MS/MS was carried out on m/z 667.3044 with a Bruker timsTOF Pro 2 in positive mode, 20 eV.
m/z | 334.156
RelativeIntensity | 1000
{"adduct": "[2M+H]+", "formula": "C17H20FN3O3"}
